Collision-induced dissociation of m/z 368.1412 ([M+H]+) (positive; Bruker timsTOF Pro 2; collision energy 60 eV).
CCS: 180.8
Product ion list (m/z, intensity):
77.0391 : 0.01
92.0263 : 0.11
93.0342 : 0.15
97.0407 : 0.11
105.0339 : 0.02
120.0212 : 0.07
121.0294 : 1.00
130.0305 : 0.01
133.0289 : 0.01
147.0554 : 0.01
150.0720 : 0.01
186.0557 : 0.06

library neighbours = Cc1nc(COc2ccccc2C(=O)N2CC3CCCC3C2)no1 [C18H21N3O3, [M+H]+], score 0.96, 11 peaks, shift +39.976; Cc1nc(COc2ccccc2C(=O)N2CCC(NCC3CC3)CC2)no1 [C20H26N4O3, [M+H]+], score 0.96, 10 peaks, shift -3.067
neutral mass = 367.1332
formula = C20H18FN3O3
smiles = n1oc(C)nc1COc1ccccc1C(=O)N1CCCc2ccc(F)cc21
